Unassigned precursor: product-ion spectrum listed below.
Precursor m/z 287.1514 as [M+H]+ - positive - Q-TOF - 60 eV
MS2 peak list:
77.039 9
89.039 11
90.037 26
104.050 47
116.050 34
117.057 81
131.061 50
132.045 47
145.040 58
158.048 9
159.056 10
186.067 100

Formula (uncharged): C15H18N4O2
Known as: N'-[3-(1H-imidazol-1-yl)phenyl]-N-methyl-N-(propan-2-yl)ethanediamide
Which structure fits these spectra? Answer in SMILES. CC(C)N(C)C(=O)C(=O)Nc1cccc(-n2ccnc2)c1
